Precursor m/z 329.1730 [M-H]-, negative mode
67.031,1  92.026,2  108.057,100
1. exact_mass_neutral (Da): 330.1804
2. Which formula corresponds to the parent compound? C16H22N6O2
3. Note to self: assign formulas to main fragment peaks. 108.057 C5H6N3-
4. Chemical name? 1-(2-methylpyrimidin-4-yl)-3-[(2R,3S)-2-(1,3,5-trimethyl-1H-pyrazol-4-yl)oxolan-3-yl]urea
5. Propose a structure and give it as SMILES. Cc1nccc(NC(=O)NC2CCOC2c2c(C)nn(C)c2C)n1
6. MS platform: Bruker timsTOF Pro 2
7. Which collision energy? 40 eV
8. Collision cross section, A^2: 181.9
